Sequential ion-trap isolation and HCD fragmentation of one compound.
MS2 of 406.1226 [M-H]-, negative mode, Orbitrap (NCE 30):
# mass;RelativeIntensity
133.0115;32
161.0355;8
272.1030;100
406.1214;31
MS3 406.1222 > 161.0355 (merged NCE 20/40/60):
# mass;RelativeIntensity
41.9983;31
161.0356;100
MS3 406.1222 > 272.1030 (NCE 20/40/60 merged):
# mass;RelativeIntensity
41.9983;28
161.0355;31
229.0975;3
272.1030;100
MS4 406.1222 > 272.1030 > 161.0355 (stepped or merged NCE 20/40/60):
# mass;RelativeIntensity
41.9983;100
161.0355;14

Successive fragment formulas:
C22H20N3O3S- -(C14H15NOS)-> C8H5N2O2-
C22H20N3O3S- -(C8H6S)-> C14H14N3O3- -(C6H9NO)-> C8H5N2O2-
formula: C22H21N3O3S
name: ANA-12
smiles: c1cccc(NC(=O)c2cc3ccccc3s2)c1C(=O)NC1CCCCNC1=O
